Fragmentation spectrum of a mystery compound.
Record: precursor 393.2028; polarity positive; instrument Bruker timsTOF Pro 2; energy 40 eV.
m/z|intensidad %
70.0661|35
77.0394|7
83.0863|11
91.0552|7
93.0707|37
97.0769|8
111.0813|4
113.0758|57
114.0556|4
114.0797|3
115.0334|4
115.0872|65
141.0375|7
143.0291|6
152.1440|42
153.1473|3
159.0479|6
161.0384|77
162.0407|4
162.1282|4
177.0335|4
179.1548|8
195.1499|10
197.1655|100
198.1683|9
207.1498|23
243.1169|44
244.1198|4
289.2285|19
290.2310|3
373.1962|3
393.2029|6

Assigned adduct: [M+H]+. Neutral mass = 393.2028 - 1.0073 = 392.1955 Da.
Got 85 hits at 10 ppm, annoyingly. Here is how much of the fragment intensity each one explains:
C13H28N8O4S +0.3 ppm, 85%
C12H26FN10O2P -1.7 ppm, 95%
C16H24F4N6O +1.9 ppm, 91%
C18H30F2N2O3S +2.6 ppm, 98%
C18H33FN2O2S2 -3.1 ppm, 94%
Since C18H30F2N2O3S explains more fragment intensity than any rival, it was chosen (+2.6 ppm, RDBE 4).
Assigned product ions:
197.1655 C11H21N2O+, loss of C7H10F2O2S
152.1440 C10H18N+, loss of C8H13F2NO3S
115.0872 C5H11N2O+, loss of C13H20F2O2S
113.0758 C7H10F+, loss of C11H21FN2O3S
97.0769 C5H9N2+, loss of C13H22F2O3S
83.0863 C6H11+, loss of C12H20F2N2O3S
70.0661 C4H8N+, loss of C14H23F2NO3S
Record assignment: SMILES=O=C1C(NS(=O)(=O)CC2CCCCC2(F)F)CCCN1C1CCCCC1; formula=C18H30F2N2O3S
